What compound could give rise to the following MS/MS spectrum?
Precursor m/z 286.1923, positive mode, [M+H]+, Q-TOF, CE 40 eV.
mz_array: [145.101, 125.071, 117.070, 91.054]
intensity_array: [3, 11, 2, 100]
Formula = C17H23N3O
Smiles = OC(CNC(c1ccccc1)C1CCC1)Cn1cccn1
